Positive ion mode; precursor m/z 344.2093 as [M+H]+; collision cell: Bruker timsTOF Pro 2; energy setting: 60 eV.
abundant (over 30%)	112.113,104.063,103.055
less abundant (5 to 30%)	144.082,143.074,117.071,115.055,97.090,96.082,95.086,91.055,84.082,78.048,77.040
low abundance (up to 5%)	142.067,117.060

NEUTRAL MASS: 343.2008
FORMULA: C18H25N5O2
RDBE: 9
NAME: 2-(2-hydroxypropan-2-yl)-N-{1-[4-(1H-1,2,3-triazol-1-yl)phenyl]ethyl}pyrrolidine-1-carboxamide
SMILES: C1CCC(C(C)(C)O)N1C(=O)NC(C)c1ccc(-n2ccnn2)cc1
